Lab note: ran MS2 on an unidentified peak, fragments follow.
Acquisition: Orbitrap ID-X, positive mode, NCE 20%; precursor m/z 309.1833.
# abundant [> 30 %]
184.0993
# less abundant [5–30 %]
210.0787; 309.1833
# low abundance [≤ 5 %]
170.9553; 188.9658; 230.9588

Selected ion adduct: [M]+
Deduce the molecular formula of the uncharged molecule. C19H23N3O
Any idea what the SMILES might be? O=C(Nc1ccc(Nc2ccccc2)cc1)NC1CCCCC1
